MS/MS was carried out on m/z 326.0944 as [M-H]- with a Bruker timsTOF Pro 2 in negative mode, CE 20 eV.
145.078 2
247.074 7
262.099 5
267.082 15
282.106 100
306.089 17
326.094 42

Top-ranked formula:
C17H14FN3O3
Assign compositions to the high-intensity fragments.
306.089 C17H12N3O3-; 282.106 C16H13FN3O-
What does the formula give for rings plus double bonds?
12
Molecular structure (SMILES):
Cc1nc2cc(C(=O)Nc3cc(C(=O)O)ccc3F)ccc2n1C
